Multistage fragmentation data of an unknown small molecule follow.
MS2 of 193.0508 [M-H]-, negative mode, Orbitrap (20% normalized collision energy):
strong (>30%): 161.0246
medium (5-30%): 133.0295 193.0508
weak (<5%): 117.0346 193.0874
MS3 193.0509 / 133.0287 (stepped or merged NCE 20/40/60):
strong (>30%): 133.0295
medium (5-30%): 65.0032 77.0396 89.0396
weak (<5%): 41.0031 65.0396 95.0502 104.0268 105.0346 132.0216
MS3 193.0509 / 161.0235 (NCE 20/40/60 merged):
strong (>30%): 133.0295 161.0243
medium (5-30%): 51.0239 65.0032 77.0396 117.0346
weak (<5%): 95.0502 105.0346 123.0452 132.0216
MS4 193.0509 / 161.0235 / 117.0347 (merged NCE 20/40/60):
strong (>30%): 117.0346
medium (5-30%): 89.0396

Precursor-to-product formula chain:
C10H9O4-, minus C2H4O2 gives C8H5O2-
C10H9O4-, minus CH4O gives C9H5O3-, minus CO2 gives C8H5O-
{"formula": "C10H10O4", "np_class": "Shikimates and Phenylpropanoids; Phenylpropanoids (C6-C3)", "name": "Methyl 2,5-dihydroxycinnamate", "smiles": "COC(=O)C=Cc1cc(O)ccc1O"}
